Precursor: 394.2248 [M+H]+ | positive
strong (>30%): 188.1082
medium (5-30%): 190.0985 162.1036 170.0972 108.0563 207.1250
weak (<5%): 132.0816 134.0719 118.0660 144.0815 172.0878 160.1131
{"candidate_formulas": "C14H29ClFN9O (+1.9 ppm), C22H27N5O2 (+2.7 ppm), C16H29F2N5O4 (-3.1 ppm), C18H33ClFN3O3 (-4.9 ppm), C17H25F2N9 (-6.5 ppm); 45 CHNOPSFCl formulas within 10 ppm", "formula": "C22H27N5O2", "precursor_ion": "C22H28N5O2+", "smiles": "CC(NC(=O)C1CCN(c2cnccn2)CC1)c1cccc(N2CCCC2=O)c1", "instrument": "Bruker timsTOF Pro 2", "collision_energy": "40 eV", "ccs": "187.2"}
